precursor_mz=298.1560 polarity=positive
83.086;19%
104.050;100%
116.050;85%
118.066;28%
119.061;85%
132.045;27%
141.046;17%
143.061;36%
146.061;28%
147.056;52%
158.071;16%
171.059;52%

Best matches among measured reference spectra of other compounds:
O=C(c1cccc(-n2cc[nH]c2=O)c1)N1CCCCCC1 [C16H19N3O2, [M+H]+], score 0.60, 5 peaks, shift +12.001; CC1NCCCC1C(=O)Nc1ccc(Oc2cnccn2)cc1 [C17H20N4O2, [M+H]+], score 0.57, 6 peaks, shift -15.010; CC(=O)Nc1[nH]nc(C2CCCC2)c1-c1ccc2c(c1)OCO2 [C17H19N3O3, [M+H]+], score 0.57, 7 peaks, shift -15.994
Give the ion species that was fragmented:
[M+H]+
Neutral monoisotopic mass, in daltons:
297.1477
So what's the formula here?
C17H19N3O2
Peak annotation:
147.056 C8H7N2O+, 146.061 C9H8NO+, 132.045 C8H6NO+, 119.061 C7H7N2+, 118.066 C8H8N+, 116.050 C8H6N+, 104.050 C7H6N+, 83.086 C6H11+
Molecule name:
5-[(5-cyclohexyl-1,2,4-oxadiazol-3-yl)methoxy]-1H-indole
Top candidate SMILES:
c12ccc(OCc3noc(C4CCCCC4)n3)cc1cc[nH]2
Instrument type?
Bruker timsTOF Pro 2
Which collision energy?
60 eV
CCS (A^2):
175.9
